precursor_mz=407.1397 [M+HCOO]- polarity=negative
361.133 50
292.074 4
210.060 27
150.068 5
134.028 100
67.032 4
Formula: C17H22N4O3S
Fragments: 361.133 C17H21N4O3S-; 210.060 C10H12NO2S-; 150.068 C7H8N3O-; 134.028 C4H8NO2S-; 67.032 C3H3N2-
Smiles: O=C(NCCCn1ccnc1)c1cccc(S(=O)(=O)N2CCCC2)c1
Instrument: Bruker timsTOF Pro 2
Collision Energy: 40 eV
Ccs: 272.4
